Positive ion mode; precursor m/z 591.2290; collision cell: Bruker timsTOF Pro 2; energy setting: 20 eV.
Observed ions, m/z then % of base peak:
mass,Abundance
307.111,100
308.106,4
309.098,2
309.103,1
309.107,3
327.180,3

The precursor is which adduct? [2M+Na]+. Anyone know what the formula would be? C13H20N2O3S.
